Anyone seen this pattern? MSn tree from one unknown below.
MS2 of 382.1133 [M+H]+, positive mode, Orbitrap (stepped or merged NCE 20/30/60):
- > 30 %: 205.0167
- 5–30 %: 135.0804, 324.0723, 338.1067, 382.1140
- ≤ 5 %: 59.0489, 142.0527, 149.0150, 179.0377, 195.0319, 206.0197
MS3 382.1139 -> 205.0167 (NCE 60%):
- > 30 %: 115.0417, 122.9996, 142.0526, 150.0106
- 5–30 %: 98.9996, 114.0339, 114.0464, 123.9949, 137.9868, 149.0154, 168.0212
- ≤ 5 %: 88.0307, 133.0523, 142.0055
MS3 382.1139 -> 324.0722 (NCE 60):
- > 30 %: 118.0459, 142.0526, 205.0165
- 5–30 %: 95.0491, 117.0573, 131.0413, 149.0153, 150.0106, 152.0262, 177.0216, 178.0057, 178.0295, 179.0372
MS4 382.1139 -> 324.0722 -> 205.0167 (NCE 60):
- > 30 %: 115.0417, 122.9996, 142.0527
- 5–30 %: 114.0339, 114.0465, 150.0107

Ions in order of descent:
C19H18BClN3O3+ -(C9H12BNO2)-> C10H6ClN2O+
C19H18BClN3O3+ -(C3H6O)-> C16H12BClN3O2+ -(C6H6BNO)-> C10H6ClN2O+
MolecularFormula: C19H17BClN3O3. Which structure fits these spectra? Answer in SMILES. CC1(C)OB(O)c2cc(NC(=O)c3ccc(-n4cccn4)cc3Cl)ccc21.
